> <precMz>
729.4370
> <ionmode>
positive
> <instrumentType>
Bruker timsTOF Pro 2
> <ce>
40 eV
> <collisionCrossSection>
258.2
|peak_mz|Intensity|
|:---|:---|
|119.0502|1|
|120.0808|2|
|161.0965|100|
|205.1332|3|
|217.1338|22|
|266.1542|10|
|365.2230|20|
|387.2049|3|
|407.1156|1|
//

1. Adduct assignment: [2M+H]+
2. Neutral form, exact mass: 364.2151
3. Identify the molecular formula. C23H28N2O2
4. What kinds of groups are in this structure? lactam, aniline nitrogen, benzene ring
5. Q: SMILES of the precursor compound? CC1(C)Cc2cccc(CNc3cccc(CN4CCCCC4=O)c3)c2O1
